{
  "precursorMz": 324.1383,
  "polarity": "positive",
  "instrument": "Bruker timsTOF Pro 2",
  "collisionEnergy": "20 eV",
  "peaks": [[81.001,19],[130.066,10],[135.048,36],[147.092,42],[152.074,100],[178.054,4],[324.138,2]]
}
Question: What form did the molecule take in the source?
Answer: [M+H]+
Question: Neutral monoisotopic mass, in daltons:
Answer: 323.1304
Question: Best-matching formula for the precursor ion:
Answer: C15H22N3O3S+
Question: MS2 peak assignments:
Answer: 152.074 C5H14NO2S+, 147.092 C9H11N2+, 135.048 C5H11O2S+
Question: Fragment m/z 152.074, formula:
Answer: C5H14NO2S+
Question: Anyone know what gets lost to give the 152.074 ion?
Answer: C10H8N2O
Question: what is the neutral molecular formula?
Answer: C15H21N3O3S
Question: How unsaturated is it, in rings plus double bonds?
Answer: 7
Question: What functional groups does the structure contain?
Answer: nitrile, urea, benzene ring
Question: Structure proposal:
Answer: CC(CCS(C)(=O)=O)NC(=O)NCCc1cccc(C#N)c1
Question: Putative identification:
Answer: 1-[2-(3-cyanophenyl)ethyl]-3-(4-methanesulfonylbutan-2-yl)urea
